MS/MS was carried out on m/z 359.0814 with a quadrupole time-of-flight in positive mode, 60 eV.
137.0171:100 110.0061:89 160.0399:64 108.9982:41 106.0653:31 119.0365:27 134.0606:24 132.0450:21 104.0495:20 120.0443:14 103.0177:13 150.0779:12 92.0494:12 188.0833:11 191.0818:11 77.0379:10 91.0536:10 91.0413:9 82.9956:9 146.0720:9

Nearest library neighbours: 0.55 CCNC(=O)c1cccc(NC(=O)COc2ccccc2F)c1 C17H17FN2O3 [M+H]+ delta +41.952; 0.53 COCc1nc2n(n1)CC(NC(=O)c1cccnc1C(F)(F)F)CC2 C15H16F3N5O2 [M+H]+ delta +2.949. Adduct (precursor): [M+H]+. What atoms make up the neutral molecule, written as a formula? C16H14N4O4S. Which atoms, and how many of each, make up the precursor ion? C16H15N4O4S+. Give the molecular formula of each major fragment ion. 160.0399 C9H6NO2+, 137.0171 C6H5N2S+, 134.0606 C8H8NO+, 132.0450 C8H6NO+, 106.0653 C7H8N+. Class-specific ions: 77.0379 = phenyl. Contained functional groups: amide, benzene ring, thiophene. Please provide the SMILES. CNC(=O)c1ccc(NC(=O)Cn2c(-c3cccs3)noc2=O)cc1. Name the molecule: N-methyl-4-{2-[5-oxo-3-(thiophen-2-yl)-4,5-dihydro-1,2,4-oxadiazol-4-yl]acetamido}benzamide.
